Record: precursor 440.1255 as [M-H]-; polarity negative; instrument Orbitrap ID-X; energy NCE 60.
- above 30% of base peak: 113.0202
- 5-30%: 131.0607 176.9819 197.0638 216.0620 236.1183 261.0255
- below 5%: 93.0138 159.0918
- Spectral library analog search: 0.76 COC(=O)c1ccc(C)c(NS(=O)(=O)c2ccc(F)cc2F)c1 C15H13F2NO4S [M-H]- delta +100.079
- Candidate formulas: C18H25ClN5O4P (-1.1 ppm), C23H21F2N3O2S (+1.2 ppm), C19H25Cl2N5O3 (-1.5 ppm), C18H29Cl2NO7 (+1.5 ppm), C17H29ClNO8P (+1.9 ppm); 121 CHNOPSFCl formulas within 5 ppm
- Give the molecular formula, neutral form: C23H21F2N3O2S
- SMILES: CCn1c(CCc2ccccc2NS(=O)(=O)c2cc(F)ccc2F)nc2ccccc21
- What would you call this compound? N-{2-[2-(1-ETHYL-1H-1,3-BENZODIAZOL-2-YL)ETHYL]PHENYL}-2,5-DIFLUOROBENZENE-1-SULFONAMIDE
